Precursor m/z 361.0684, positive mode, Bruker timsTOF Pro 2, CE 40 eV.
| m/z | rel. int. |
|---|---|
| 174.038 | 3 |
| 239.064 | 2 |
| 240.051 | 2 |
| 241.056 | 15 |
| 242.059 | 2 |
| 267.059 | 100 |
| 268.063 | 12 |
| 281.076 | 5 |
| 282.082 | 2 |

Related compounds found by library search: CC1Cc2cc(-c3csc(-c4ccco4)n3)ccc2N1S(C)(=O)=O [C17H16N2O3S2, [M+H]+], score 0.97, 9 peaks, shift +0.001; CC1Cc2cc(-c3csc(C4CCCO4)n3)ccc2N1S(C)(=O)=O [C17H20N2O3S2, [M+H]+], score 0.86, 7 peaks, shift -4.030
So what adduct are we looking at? [M+H]+
Exact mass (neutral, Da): 360.0602
Molecular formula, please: C17H16N2O3S2
Index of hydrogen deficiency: 11
Annotated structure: c12ccc(-c3csc(-c4ccoc4)n3)cc1CC(C)N2S(C)(=O)=O
